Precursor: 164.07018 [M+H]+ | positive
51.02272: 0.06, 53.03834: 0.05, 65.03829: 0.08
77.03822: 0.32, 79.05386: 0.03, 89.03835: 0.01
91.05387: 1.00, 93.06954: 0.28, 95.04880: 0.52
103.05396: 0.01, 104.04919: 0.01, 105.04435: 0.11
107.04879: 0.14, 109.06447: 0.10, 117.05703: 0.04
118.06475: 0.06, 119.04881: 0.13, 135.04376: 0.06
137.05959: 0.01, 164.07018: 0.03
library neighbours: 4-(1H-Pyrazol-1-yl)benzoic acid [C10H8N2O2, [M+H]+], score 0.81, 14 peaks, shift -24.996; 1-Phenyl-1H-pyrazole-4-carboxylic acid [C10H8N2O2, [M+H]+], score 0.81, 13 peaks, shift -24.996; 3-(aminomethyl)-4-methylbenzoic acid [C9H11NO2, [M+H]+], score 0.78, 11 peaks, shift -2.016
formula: C9H9NO2
groups: carboxylic acid, secondary amine, benzene ring
smiles: O=C(O)c1ccc2c(c1)CNC2
name: Isoindoline-5-carboxylic acid
instrument: Orbitrap ID-X
collision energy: 60% (normalized)
